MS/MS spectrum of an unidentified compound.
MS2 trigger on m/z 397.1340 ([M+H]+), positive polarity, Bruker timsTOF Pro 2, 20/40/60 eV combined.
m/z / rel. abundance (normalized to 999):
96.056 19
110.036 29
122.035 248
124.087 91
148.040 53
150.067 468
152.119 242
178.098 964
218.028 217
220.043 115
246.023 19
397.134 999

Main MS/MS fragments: 220.043 C11H10NO2S+; 218.028 C11H8NO2S+; 178.098 C9H12N3O+; 152.119 C8H14N3+; 150.067 C7H8N3O+
Which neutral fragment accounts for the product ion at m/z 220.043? C9H11N3O
MolecularFormula: C20H20N4O3S
Translate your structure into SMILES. CCn1nc(NC(=O)Cc2csc(-c3ccc4c(c3)OCO4)n2)cc1C1CC1
